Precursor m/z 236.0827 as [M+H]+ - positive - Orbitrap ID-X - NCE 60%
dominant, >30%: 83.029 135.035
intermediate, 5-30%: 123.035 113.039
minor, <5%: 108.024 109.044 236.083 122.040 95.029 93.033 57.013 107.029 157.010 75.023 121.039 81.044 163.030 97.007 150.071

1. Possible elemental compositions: C11H10FN3O2 (-1.2 ppm), C6H11ClFN7 (+2.4 ppm), C12H14NO2P (-3.4 ppm), C14H9N3O (+3.7 ppm), C13H14ClNO (-4.1 ppm); 6 CHNOPSFCl formulas within 5 ppm
2. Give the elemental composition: C11H10FN3O2
3. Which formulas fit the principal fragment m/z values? 109.044 C7H6F+
4. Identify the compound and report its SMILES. CCc1nc(C(=O)O)nn1-c1ccccc1F
